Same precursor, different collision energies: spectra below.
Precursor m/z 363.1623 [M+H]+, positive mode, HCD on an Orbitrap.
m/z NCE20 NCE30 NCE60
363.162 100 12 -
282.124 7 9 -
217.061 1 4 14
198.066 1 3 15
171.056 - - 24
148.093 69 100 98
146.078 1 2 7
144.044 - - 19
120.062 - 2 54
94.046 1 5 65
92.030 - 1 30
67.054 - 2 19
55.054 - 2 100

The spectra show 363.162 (C18H21F2N4O2+) as the strongest signal at low energy, with 55.054 (C4H7+) taking its place at high energy.
1. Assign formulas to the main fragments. 198.066 C11H8N3O+; 171.056 C10H7N2O+; 148.093 C7H12F2N+; 120.062 C5H8F2N+; 94.046 C3H6F2N+; 92.030 C3H4F2N+; 67.054 C5H7+; 55.054 C4H7+
2. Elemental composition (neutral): C18H20F2N4O2
3. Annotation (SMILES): O=C(NC1CCN(CC(F)F)CC1)c1cnc(Oc2ccccc2)cn1
